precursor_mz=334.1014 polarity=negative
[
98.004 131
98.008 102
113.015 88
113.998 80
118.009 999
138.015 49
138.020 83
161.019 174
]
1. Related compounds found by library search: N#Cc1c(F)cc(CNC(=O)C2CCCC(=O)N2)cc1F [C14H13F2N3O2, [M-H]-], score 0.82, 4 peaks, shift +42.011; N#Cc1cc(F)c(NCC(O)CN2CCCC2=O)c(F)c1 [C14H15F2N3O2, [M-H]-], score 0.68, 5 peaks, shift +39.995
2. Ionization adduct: [M-H]-
3. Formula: C16H15F2N3O3
4. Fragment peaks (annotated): 138.015 C7H2F2N-, 118.009 C7HFN-, 98.004 C7N-
5. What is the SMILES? N#Cc1cc(F)c(C(=O)N2CC3COCCC3(C(N)=O)C2)c(F)c1
6. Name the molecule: (3aR,7aR)-2-(4-cyano-2,6-difluorobenzoyl)-octahydropyrano[3,4-c]pyrrole-7a-carboxamide
7. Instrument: Bruker timsTOF Pro 2
8. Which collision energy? 60 eV
9. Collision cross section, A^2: 178.7
